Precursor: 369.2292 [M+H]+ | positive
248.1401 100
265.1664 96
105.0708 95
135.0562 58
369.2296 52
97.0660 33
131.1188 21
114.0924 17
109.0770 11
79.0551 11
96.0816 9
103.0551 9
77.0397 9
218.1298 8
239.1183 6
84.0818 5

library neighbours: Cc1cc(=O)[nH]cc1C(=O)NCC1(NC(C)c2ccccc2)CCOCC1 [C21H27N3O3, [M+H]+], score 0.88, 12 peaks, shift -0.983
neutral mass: 368.2212
formula: C21H28N4O2
fragments: 265.1664 C13H21N4O2+; 248.1401 C13H18N3O2+; 105.0708 C8H9+
groups: secondary amine, urea, benzene ring, pyridine
smiles: CC(NC1(CNC(=O)NCc2cccnc2)CCOCC1)c1ccccc1
instrument: Bruker timsTOF Pro 2
collision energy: 20/40/60 eV combined
ccs: 190.1
